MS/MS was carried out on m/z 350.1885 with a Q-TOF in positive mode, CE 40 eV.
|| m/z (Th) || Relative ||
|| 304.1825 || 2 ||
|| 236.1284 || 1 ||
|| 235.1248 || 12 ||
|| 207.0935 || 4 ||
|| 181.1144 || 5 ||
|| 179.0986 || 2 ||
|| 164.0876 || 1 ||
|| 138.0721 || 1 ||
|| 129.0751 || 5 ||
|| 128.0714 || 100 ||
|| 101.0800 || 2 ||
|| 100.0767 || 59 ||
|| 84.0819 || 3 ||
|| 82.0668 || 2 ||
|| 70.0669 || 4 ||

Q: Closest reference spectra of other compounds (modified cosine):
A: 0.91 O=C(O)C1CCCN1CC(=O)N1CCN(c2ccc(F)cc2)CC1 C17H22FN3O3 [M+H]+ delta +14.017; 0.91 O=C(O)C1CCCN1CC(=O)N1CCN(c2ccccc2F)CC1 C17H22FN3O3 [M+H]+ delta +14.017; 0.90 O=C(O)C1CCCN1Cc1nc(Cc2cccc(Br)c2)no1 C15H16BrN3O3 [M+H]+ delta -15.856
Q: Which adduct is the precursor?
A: [M+H]+
Q: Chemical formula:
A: C18H24FN3O3
Q: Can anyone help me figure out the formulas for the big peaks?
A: 235.1248 C13H16FN2O+; 181.1144 C10H14FN2+; 128.0714 C6H10NO2+; 100.0767 C5H10NO+; 70.0669 C4H8N+
Q: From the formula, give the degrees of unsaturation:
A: 8
Q: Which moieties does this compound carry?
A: carboxylic acid; amide; tertiary amine; aniline nitrogen; benzene ring; piperazine; pyrrolidine
Q: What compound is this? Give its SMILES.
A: O=C(O)C1CCCN1CCC(=O)N1CCN(c2ccc(F)cc2)CC1
